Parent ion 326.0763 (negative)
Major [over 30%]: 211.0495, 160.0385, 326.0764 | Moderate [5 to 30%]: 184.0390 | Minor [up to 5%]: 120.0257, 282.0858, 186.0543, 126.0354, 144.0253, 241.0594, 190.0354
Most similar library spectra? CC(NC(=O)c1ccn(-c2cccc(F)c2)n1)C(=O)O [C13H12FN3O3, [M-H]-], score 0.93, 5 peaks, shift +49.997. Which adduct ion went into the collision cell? [M-H]-. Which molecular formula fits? C14H12F3N3O3. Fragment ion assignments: 282.0858 C13H11F3N3O-; 211.0495 C10H6F3N2-; 126.0354 C9H4N-. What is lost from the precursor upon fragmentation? CO2 (carbon dioxide) to 282.0858. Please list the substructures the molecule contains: carboxylic acid; amide; benzene ring; pyrazole; trifluoromethyl. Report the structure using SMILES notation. CC(NC(=O)c1ccn(-c2cccc(C(F)(F)F)c2)n1)C(=O)O. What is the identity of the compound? (2R)-2-({1-[3-(trifluoromethyl)phenyl]-1H-pyrazol-3-yl}formamido)propanoic acid. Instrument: Bruker timsTOF Pro 2. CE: stepped 20/40/60 eV. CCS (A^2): 182.8.
